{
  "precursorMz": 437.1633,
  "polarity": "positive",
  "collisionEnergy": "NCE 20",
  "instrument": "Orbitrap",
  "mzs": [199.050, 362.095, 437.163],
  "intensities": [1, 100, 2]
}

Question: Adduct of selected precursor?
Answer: [M+H]+
Question: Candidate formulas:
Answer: C16H34Cl2N2O5S (-1.2 ppm), C23H24N4O3S (-2.0 ppm), C15H22F6N4O4 (+3.4 ppm), C19H26F2O9 (+3.5 ppm), C13H28N2O14 (+4.5 ppm); 110 CHNOPSFCl formulas within 5 ppm
Question: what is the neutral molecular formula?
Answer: C23H24N4O3S
Question: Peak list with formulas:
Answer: 362.095 C20H16N3O2S+
Question: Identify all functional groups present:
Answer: amide; methoxy; thioether; benzene ring; indole; pyrimidine
Question: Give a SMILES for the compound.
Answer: COCCNC(=O)CSc1nc2c([nH]c3ccccc32)c(=O)n1-c1cccc(C)c1C
